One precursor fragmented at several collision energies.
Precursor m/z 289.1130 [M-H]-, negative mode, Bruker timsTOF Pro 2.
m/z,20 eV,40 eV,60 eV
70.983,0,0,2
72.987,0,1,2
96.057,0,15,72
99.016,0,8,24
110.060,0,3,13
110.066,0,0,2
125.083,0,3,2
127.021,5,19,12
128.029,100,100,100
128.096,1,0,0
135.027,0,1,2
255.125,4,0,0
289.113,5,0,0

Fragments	128.029 C4H6N3S-, 99.016 C4H5NS-, 96.057 C4H6N3-
Formula	C14H18N4OS
Smiles	N(C)C(=O)C(Cc1ccccc1)Sc1nnc(CC)[nH]1
